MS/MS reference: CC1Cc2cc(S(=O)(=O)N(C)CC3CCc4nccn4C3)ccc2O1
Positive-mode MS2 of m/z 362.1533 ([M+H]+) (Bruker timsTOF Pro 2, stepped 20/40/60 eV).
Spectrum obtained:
+++ (above 30% of base peak) at m/z 121.0764 [C7H9N2+]; 362.1540 [C18H24N3O3S+].
++ (5-30%) at m/z 82.0531 [C4H6N2+]; 95.0609 [C5H7N2+]; 133.0670.
+ (below 5%) at m/z 107.0609 [C6H7N2+].
CCS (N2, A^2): 186.4
